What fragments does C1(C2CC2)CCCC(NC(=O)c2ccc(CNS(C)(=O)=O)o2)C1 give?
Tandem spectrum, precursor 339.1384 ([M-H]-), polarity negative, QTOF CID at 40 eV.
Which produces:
78.9862 31 CH3O2S-
93.9968 63 CH4NO2S-
110.0252 100 C5H4NO2-
232.1338 46 C14H18NO2-
259.1484 4
339.1400 6 C16H23N2O4S-
